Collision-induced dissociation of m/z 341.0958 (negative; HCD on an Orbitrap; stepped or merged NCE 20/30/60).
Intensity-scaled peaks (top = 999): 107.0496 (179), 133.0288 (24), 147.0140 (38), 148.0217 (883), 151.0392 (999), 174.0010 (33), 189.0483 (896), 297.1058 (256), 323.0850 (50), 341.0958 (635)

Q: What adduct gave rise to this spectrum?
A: [M-H]-
Q: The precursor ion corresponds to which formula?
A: C18H17N2O3S-
Q: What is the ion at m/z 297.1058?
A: C17H17N2OS-
Q: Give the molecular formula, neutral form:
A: C18H18N2O3S
Q: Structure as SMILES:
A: Cc1nc(-c2ccc(NC(=O)C3CC=CCC3C(=O)O)cc2)cs1
